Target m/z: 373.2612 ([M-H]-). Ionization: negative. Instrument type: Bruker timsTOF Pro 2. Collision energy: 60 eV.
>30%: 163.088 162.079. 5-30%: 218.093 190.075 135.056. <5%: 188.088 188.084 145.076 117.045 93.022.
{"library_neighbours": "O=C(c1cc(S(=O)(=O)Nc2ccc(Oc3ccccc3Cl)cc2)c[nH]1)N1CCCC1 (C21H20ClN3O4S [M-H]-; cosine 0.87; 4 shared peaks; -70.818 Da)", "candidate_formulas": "C21H34N4O2 (+0.8 ppm), C18H35FN4O3 (-2.3 ppm), C14H31FN10O (+4.9 ppm); 18 CHNOPSFCl formulas within 10 ppm", "formula": "C21H34N4O2", "smiles": "CC1CCN(C(CNC(=O)c2c[nH]c(C(=O)N3CCCC3)c2)C(C)C)CC1"}
